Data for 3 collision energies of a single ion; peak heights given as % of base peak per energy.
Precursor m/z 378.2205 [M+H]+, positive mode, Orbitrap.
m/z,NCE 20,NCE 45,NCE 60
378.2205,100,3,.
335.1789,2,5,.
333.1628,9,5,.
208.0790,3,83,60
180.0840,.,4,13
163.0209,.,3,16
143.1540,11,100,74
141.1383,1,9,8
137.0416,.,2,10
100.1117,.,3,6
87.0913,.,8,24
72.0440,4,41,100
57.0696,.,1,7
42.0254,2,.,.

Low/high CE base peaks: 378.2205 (C20H32N3O2S+) / 72.0440 (C3H6NO+).
1. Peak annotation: 208.0790 C11H14NOS+, 180.0840 C10H14NS+, 163.0209 C9H7OS+, 143.1540 C8H19N2+, 87.0913 C4H11N2+, 72.0440 C3H6NO+
2. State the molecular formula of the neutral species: C20H31N3O2S
3. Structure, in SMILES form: C1CN(C(=O)C2CCc3sc(C(=O)N(C)C)cc3C2)CCN1CC(C)C
4. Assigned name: N,N-DIMETHYL-5-[4-(2-METHYLPROPYL)PIPERAZINE-1-CARBONYL]-4,5,6,7-TETRAHYDRO-1-BENZOTHIOPHENE-2-CARBOXAMIDE
